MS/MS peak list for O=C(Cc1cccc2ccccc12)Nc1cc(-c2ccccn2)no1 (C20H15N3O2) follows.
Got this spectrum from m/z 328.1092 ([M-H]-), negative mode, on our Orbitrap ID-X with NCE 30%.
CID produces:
• 141.0703   100 = C11H9-
• 160.0510   3 = C8H6N3O-
• 166.0654   12 = C12H8N-
• 224.0709   7
• 328.1081   22 = C20H14N3O2-
